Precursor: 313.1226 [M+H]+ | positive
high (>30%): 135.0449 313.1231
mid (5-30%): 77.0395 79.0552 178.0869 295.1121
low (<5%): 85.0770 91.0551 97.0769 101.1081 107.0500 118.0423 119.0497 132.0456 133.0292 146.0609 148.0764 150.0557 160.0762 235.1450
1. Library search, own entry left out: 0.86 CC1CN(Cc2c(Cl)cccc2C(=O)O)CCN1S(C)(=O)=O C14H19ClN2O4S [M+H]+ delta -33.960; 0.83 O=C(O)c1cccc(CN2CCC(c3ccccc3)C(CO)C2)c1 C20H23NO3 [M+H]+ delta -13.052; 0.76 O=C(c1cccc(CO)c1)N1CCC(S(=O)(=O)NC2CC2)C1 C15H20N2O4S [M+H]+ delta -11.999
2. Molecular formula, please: C14H20N2O4S
3. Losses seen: H2O (water) to 295.1121
4. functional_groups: carboxylic acid, tertiary amine, sulfonamide, benzene ring, piperazine
5. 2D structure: CC1CN(Cc2ccccc2C(=O)O)CCN1S(C)(=O)=O
6. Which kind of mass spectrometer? Bruker timsTOF Pro 2
7. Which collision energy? stepped 20/40/60 eV
8. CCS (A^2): 168.1
